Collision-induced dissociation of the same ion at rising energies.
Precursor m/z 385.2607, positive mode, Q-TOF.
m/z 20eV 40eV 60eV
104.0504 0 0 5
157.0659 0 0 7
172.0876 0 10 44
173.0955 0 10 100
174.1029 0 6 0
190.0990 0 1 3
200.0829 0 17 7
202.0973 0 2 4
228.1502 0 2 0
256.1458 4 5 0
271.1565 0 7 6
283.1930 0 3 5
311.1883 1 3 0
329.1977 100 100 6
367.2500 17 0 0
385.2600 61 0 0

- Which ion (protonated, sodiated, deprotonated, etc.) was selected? [M+H]+
- Give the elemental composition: C22H32N4O2
- Identify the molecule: 2-(1-{1-tert-butyl-6-cyclopropyl-3-methyl-1H-pyrazolo[3,4-b]pyridine-4-carbonyl}pyrrolidin-2-yl)propan-2-ol
- Annotation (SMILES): Cc1nn(C(C)(C)C)c2nc(C3CC3)cc(C(=O)N3CCCC3C(C)(C)O)c12
